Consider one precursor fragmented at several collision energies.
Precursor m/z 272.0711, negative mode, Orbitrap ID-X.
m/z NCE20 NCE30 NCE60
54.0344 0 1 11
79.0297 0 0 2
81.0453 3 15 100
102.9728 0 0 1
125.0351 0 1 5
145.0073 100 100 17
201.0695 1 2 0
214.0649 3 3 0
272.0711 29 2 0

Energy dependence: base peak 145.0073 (C4H5N2O2S-) at low CE -> 81.0453 (C4H5N2-) at high CE.
So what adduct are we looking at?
[M-H]-
Top-ranked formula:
C10H15N3O4S
2D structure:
Cn1cc(S(=O)(=O)N(CC(=O)O)CC2CC2)cn1
